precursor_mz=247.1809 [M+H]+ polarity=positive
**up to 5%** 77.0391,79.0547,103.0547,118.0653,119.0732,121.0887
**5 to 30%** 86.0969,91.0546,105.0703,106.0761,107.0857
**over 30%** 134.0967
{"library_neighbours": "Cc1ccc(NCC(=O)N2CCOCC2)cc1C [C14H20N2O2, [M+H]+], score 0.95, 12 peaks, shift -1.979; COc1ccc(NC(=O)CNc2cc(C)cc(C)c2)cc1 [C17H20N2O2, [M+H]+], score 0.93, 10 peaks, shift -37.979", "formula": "C15H22N2O", "fragments": "134.0967 C9H12N+; 107.0857 C8H11+; 106.0761 C8H10+; 105.0703 C8H9+; 86.0969 C5H12N+", "smiles": "Cc1cc(C)cc(NCC(=O)N2CCCCC2)c1", "instrument": "Bruker timsTOF Pro 2", "collision_energy": "40 eV", "ccs": "165.5"}
